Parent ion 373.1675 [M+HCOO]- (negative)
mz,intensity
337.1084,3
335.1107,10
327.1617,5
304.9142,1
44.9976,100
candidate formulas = C21H20N4 (+1.5 ppm), C18H21FN4O (-2.0 ppm), C13H21F5N4 (+2.0 ppm), C17H25FO5 (+2.1 ppm), C13H30ClN2O3P (+3.2 ppm); 20 CHNOPSFCl formulas within 5 ppm
formula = C18H21FN4O
fragments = 327.1617 C18H20FN4O-
neutral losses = CH2O2 (formic acid from the adduct) to 327.1617
smiles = O=C(NCc1ccc(F)cc1)N1C2CCC1CC(n1cccn1)C2
instrument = Orbitrap ID-X
collision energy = NCE 15%
